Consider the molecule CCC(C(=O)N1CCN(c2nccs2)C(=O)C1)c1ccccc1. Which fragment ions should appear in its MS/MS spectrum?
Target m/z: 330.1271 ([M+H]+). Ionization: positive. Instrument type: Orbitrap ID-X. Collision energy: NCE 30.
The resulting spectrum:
mz,intensity,formula
91.054,49,C7H7+
119.085,100,C9H11+
127.032,4,C5H7N2S+
156.059,33,C6H10N3S+
184.054,55,C7H10N3OS+
190.123,10,C12H16NO+
196.077,5,C13H10NO+
330.127,10,C17H20N3O2S+
